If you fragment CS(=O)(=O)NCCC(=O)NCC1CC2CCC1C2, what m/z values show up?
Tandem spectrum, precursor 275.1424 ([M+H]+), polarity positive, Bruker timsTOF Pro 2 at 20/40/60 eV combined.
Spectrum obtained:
Peak: 81.0707 / 0.023
Peak: 108.0120 / 0.174
Peak: 109.1019 / 0.312
Peak: 126.1284 / 0.389
Peak: 150.0230 / 0.122
Peak: 167.0494 / 0.064
Peak: 275.1431 / 1.000
